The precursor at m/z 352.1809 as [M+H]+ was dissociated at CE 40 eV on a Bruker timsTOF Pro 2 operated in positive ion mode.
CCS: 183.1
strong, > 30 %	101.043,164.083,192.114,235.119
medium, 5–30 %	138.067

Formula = C16H25N5O2S
Smiles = Cn1ccnc(N2CCCC(NC(=O)NCC3CCCS3)C2)c1=O
